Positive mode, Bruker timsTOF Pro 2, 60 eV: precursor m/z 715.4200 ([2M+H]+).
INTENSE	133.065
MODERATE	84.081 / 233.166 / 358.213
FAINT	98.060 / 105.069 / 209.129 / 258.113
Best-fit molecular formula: C20H27N3O3. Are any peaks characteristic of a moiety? 84.081 = tetrahydropyridinium (piperidine type). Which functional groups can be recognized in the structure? amide; lactam; benzene ring; piperidine. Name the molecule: 4-ethyl-N-[(3S)-1-[(2R)-6-oxopiperidine-2-carbonyl]piperidin-3-yl]benzamide. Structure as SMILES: CCc1ccc(C(=O)NC2CCCN(C(=O)C3CCCC(=O)N3)C2)cc1.
